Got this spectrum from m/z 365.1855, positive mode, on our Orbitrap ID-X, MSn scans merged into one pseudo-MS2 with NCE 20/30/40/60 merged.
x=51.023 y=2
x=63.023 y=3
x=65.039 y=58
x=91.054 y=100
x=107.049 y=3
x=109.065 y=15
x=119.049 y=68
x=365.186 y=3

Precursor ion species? [M+H]+
Molecular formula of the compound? C22H24N2O3
Key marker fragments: 91.054 = benzyl/tropylium
What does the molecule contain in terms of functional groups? amide; benzene ring; piperidine
Assigned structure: Cc1ccccc1C(=O)NC1CCN(C(=O)C2COc3ccccc32)CC1
